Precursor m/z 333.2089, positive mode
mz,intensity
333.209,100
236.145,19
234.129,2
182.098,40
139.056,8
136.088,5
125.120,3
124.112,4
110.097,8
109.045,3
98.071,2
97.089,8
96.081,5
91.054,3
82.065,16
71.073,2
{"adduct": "[M+H]+", "candidate_formulas": "C18H25FN4O (+1.2 ppm), C15H26F2N4O2 (-2.3 ppm), C8H23F3N10O (+2.4 ppm); 23 CHNOPSFCl formulas within 10 ppm", "formula": "C18H25FN4O", "smiles": "Cc1nc(C)n(CC2CCCN(CCOc3ccccc3F)C2)n1", "instrument": "Bruker timsTOF Pro 2", "collision_energy": "20/40/60 eV combined", "ccs": "178.5"}
